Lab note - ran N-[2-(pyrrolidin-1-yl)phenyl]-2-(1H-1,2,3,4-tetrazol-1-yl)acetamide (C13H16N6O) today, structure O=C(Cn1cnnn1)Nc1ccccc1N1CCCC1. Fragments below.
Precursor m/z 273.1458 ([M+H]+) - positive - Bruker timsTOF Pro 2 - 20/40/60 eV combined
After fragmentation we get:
119.0615(80) "C7H7N2+"
131.0613(63) "C8H7N2+"
132.0676(41) "C8H8N2+"
159.0929(100) "C10H11N2+"
161.1082(82) "C10H13N2+"
169.0765(71) "C11H9N2+"
171.0919(63) "C11H11N2+"
185.1067(54) "C12H13N2+"
CCS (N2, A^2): 159.7
